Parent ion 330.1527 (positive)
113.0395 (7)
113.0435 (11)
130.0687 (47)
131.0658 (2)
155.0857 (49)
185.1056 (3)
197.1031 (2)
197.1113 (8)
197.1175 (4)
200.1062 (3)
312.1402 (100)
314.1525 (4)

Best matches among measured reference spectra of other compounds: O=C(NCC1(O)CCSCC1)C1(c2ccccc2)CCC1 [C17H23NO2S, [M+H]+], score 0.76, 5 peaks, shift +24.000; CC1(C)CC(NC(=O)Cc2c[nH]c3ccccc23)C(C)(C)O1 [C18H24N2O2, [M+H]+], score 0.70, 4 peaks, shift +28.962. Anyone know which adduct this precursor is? [M+H]+. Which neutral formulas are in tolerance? C17H17F2N5 (+0.7 ppm), C19H23NO2S (+1.4 ppm), C9H24FN7OS2 (-4.1 ppm), C10H23N3O9 (+6.1 ppm), C9H18F3N7O3 (+9.4 ppm); 44 CHNOPSFCl formulas within 10 ppm. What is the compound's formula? C19H23NO2S. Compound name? N-[(4-hydroxythian-4-yl)methyl]-2-(naphthalen-2-yl)propanamide. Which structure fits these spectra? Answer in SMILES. CC(C(=O)NCC1(O)CCSCC1)c1ccc2ccccc2c1. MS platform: Bruker timsTOF Pro 2. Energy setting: 20 eV. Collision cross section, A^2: 182.6.
